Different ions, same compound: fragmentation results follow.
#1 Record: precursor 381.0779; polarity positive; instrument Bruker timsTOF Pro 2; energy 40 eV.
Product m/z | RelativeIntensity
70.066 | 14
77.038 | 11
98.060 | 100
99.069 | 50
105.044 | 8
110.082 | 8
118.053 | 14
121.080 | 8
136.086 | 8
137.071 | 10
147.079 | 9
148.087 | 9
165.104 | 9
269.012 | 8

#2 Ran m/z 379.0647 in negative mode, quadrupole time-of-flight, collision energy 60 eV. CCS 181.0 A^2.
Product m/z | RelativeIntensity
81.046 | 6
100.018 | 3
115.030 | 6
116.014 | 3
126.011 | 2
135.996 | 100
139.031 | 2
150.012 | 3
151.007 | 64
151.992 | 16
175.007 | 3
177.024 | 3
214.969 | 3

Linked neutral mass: 380.0706 from 381.0779 as [M+H]+; 380.0720 from 379.0647 as [M-H]-
What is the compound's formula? C16H17ClN4O3S. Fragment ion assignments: from the [M+H]+ precursor, 137.071 C7H9N2O+; 118.053 C7H6N2+; 98.060 C5H8NO+; 77.038 C6H5+; 70.066 C4H8N+. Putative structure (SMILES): N#Cc1cc(Cl)ccc1S(=O)(=O)NC1CCCOC1c1cnn(C)c1.
